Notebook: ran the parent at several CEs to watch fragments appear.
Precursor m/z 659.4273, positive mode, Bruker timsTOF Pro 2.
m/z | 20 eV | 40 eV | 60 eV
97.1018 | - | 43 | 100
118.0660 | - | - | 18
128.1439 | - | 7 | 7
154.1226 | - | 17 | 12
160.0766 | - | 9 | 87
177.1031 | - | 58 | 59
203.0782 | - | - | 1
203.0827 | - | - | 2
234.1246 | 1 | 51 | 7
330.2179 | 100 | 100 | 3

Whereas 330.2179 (C19H28N3O2+) is the most intense fragment under gentle conditions, 97.1018 (C7H13+) prevails under harsh ones.
- Ionization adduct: [2M+H]+
- Annotated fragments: 330.2179 C19H28N3O2+; 234.1246 C12H16N3O2+; 177.1031 C10H13N2O+; 160.0766 C10H10NO+; 154.1226 C9H16NO+; 118.0660 C8H8N+; 97.1018 C7H13+
- Empirical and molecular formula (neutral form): C19H27N3O2
- Deduced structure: CN(C(=O)NCC1CC(=O)Nc2ccccc21)C1CCCCCC1
